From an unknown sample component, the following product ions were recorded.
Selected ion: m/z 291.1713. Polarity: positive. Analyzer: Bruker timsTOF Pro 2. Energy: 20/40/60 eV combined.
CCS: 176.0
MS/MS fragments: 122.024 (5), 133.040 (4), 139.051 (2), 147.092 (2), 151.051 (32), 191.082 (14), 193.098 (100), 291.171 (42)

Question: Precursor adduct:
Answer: [M+H]+
Question: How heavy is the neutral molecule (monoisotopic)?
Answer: 290.1630
Question: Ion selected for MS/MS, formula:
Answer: C16H23N2O3+
Question: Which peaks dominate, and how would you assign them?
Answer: 193.098 C10H13N2O2+, 191.082 C10H11N2O2+, 151.051 C7H7N2O2+, 133.040 C7H5N2O+, 122.024 C6H4NO2+
Question: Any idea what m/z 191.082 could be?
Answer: C10H11N2O2+
Question: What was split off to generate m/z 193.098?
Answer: C6H10O
Question: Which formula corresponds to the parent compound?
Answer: C16H22N2O3
Question: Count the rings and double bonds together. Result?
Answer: 7
Question: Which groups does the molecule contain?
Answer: ester; methoxy; aniline nitrogen; pyridine; pyrrolidine
Question: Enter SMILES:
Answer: C1CCN(c2ccc(C(=O)OC3CCCC3OC)cn2)C1
